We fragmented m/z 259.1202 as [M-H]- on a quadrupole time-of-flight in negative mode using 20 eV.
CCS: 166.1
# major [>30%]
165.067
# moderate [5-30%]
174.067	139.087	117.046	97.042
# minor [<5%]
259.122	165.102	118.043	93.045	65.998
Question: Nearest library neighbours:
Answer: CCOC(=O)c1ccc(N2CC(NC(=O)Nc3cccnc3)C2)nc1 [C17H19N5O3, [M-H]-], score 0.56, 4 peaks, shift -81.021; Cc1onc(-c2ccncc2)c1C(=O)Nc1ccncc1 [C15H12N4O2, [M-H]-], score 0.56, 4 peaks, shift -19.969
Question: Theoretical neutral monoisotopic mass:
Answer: 260.1273
Question: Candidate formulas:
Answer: C13H16N4O2 (+0.6 ppm), C8H19F3N4S (-3.0 ppm), C10H17FN4O3 (-3.8 ppm), C12H20O6 (+5.7 ppm), C11H21N2O3P (-5.8 ppm); 12 CHNOPSFCl formulas within 10 ppm
Question: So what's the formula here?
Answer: C13H16N4O2
Question: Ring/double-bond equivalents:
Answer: 8
Question: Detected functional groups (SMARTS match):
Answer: amide, pyridine, pyrimidine
Question: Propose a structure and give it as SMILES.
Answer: CC(C)NC(=O)CNc1cc(=O)n2ccccc2n1
